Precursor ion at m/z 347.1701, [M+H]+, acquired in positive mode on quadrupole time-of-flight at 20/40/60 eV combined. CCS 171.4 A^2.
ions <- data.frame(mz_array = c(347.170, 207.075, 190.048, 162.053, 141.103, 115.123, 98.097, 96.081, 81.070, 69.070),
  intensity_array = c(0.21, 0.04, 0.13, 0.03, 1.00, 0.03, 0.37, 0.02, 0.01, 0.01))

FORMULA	C15H21F3N4O2
SMILES	O=C(NCc1ccc(OCC(F)(F)F)nc1)NCC1CCNCC1
